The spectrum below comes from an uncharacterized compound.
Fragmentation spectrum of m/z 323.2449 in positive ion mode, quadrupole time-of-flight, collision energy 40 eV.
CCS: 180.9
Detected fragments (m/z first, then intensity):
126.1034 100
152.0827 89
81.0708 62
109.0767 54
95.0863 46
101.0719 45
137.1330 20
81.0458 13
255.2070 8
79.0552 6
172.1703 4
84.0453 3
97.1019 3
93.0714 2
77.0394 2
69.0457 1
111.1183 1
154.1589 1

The [M+H]+ assignment implies a neutral mass of 323.2449 - 1.0073 = 322.2376 Da.
11 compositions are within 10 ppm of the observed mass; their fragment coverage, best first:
C17H30N4O2 +2.3 ppm, 100%
C15H29F3N4 +9.9 ppm, 73%
C10H27FN10O +7.1 ppm, 64%
C15H35N2O3P -2.8 ppm, 53%
Unlike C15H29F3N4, C17H30N4O2 can explain m/z 101.0719, namely as C4H9N2O+.
C17H30N4O2 is favoured by the fragmentation data (+2.3 ppm; RDBE 5).
The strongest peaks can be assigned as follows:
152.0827 C7H10N3O+, loss of C10H21NO
137.1330 C10H17+, loss of C7H14N4O2
126.1034 C6H12N3+, loss of C11H19NO2
109.0767 C6H9N2+, loss of C11H22N2O2
101.0719 C4H9N2O+, loss of C13H22N2O
95.0863 C7H11+, loss of C10H20N4O2
81.0708 C6H9+, loss of C11H22N4O2
Confirmed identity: 1-{1-[1-(hydroxymethyl)cyclopentyl]-2-methylpropyl}-3-[1-(1H-pyrazol-1-yl)propan-2-yl]urea, C17H30N4O2, CC(Cn1cccn1)NC(=O)NC(C(C)C)C1(CO)CCCC1
